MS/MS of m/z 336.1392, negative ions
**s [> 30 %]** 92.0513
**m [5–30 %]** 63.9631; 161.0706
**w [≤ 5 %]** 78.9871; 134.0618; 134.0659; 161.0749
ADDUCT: [M-H]-
CANDIDATE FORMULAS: C24H19NO (-0.6 ppm), C10H22F3N3O6 (+1.2 ppm), C16H23N3O3S (+1.4 ppm), C8H22ClF2N7O3 (+7.1 ppm), C14H22F3N3OS (+8.6 ppm); 46 CHNOPSFCl formulas within 10 ppm
FORMULA: C16H23N3O3S
SMILES: Cc1ccc(C(=O)NC2CS(=O)(=O)CC2N2CCCCC2)cn1
INSTRUMENT: Bruker timsTOF Pro 2
COLLISION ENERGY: 60 eV
CCS: 182.9
